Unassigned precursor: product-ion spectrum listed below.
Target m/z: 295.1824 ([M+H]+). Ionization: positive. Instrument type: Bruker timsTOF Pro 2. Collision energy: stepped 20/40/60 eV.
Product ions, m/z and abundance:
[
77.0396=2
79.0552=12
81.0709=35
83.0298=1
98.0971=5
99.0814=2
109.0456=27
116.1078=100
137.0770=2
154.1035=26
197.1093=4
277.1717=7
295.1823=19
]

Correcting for [M+H]+, the parent compound comes out at 295.1824 - 1.0073 = 294.1751 Da.
The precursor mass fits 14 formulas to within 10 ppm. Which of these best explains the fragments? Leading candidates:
C16H23FN2O2 +2.6 ppm, 100%
C19H22N2O +6.5 ppm, 75%
C9H20F2N8O +7.9 ppm, 86%
Fragment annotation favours C16H23FN2O2, with a +2.6 ppm error and RDBE of 6.
Annotated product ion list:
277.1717 C16H22FN2O+, loss of water (H2O)
197.1093 C10H14FN2O+, loss of C6H10O
154.1035 C9H13FN+, loss of C7H11NO2
116.1078 C6H14NO+, loss of C10H10FNO
109.0456 C7H6F+, loss of C9H18N2O2; fluorobenzyl
98.0971 C6H12N+, loss of C10H12FNO2
81.0709 C6H9+, loss of C10H15FN2O2
Fragment-to-structure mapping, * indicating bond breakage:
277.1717 *CC1CCCC1NC(=O)NCCCc1cccc(F)c1
197.1093 *NC(=O)NCCCc1cccc(F)c1
154.1035 *NCCCc1cccc(F)c1
116.1078 *NC1CCCC1CO
Confirmed: O=C(NCCCc1cccc(F)c1)NC1CCCC1CO (C16H23FN2O2).
